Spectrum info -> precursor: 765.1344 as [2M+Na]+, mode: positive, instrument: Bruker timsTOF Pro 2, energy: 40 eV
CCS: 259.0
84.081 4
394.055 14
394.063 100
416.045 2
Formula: C15H12F3N3O5
Groups: carboxylic acid, amide, benzene ring, morpholine, trifluoromethyl
Smiles: O=C(O)C1CN(C(=O)c2ccc(-c3noc(C(F)(F)F)n3)cc2)CCO1
